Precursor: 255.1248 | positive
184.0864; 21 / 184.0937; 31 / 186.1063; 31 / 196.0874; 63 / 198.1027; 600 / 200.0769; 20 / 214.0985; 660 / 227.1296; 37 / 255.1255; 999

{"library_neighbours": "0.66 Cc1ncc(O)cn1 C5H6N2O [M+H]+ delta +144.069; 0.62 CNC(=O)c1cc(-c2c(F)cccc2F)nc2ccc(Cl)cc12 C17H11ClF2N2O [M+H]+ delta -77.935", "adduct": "[M+H-H2O]+", "candidate_formulas": "C8H22Cl2N6 (-0.8 ppm), C11H17FN4O3 (-1.4 ppm), C14H16N4O2 (+2.8 ppm), C12H21N2O3P (-3.3 ppm), C13H21ClN2O2 (-3.9 ppm); 19 CHNOPSFCl formulas within 10 ppm", "formula": "C14H16N4O2", "groups": "amide, benzene ring, pyrazole", "smiles": "CC(=O)NCC(=O)Nc1ccccc1-n1nccc1C", "instrument": "Bruker timsTOF Pro 2", "collision_energy": "20 eV", "ccs": "152.0"}
